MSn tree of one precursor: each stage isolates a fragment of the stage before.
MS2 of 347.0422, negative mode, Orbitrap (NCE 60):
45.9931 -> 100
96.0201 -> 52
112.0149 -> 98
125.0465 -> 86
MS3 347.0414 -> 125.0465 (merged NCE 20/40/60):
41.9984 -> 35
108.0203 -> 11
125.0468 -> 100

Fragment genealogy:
C9H8F5N4O5- -(C5H3F5O4)-> C4H5N4O-
1. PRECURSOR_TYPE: [M+HCOO]-
2. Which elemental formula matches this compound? C8H7F5N4O3
3. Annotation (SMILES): FC(F)(F)C(F)(F)CNC(=O)Cn1ccnc1[N+](=O)[O-]
4. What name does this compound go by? EF-5
